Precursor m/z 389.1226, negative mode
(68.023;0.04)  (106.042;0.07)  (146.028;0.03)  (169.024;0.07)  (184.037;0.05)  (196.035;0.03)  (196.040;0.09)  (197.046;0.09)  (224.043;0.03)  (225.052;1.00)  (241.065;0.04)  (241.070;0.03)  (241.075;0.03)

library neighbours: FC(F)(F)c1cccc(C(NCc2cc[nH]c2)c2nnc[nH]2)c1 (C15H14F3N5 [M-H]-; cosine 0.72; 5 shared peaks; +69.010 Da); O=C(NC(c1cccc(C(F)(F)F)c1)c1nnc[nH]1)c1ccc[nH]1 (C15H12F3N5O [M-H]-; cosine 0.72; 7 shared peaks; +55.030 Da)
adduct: [M-H]-
formula: C19H17F3N4O2
fragments: 241.070 C10H8F3N4-, 197.046 C10H5N4O-, 184.037 C9H5F3N-
groups: amide, methoxy, benzene ring, trifluoromethyl
name: 2-(2-methoxyphenyl)-N-[(4H-1,2,4-triazol-3-yl)[3-(trifluoromethyl)phenyl]methyl]acetamide
smiles: FC(F)(F)c1cccc(C(NC(=O)Cc2ccccc2OC)c2nnc[nH]2)c1
instrument: Bruker timsTOF Pro 2
collision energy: 60 eV
ccs: 196.6
